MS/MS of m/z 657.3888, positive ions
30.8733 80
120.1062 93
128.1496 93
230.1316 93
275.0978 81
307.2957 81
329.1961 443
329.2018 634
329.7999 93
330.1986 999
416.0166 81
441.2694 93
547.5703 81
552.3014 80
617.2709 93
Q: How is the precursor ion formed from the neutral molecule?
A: [2M+H]+
Q: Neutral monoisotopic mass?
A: 328.1899
Q: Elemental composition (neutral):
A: C18H24N4O2
Q: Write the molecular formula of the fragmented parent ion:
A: C36H49N8O4+
Q: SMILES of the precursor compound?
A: C1(NC(=O)C(C)(C)c2ccccc2OC)CCc2nnn(C)c2C1
Q: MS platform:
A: Bruker timsTOF Pro 2
Q: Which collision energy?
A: stepped 20/40/60 eV
Q: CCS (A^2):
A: 266.4
